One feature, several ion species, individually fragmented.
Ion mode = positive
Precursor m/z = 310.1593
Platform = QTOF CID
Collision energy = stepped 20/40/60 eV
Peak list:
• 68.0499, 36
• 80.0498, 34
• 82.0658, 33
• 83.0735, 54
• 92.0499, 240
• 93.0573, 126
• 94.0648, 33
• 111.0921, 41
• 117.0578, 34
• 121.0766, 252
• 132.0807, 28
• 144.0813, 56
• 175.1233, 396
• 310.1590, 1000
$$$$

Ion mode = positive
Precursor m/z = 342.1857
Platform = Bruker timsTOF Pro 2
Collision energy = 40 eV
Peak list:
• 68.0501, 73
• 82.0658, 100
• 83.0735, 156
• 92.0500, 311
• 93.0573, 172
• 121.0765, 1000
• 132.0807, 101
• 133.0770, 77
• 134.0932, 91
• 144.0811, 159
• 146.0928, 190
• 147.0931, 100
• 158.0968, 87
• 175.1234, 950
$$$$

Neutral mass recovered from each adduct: 341.1782 from 310.1593 as [M+H-CH3OH]+, 341.1784 from 342.1857 as [M+H]+.
What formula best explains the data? C16H27N3O3S. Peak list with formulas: from the [M+H]+ precursor, 175.1234 C11H15N2+; 144.0811 C10H10N+; 121.0765 C7H9N2+; 93.0573 C6H7N+; 92.0500 C6H6N+. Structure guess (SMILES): N(C1CCN(Cc2ccccn2)CC1)S(=O)(=O)C(CC)COC.
